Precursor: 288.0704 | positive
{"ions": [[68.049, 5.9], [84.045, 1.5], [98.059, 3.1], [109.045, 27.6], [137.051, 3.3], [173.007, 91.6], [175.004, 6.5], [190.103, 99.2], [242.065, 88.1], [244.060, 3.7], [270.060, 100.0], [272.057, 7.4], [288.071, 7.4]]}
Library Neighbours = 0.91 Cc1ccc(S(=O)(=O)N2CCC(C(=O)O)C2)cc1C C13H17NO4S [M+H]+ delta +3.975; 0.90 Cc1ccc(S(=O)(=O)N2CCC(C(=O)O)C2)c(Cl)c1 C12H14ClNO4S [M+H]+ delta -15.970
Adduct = [M+H]+
Neutral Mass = 287.0628
Formula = C12H14FNO4S
Fragments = 270.060 C12H13FNO3S+, 242.065 C11H13FNO2S+, 173.007 C7H6FO2S+, 109.045 C7H6F+, 68.049 C4H6N+
Diagnostic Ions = 109.045 = fluorobenzyl
Groups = carboxylic acid, sulfonamide, benzene ring, pyrrolidine, aryl fluoride
Smiles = C1CC(C(=O)O)CN1S(=O)(=O)c1ccc(F)cc1C
Instrument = Bruker timsTOF Pro 2
Collision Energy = 20 eV
Ccs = 155.0
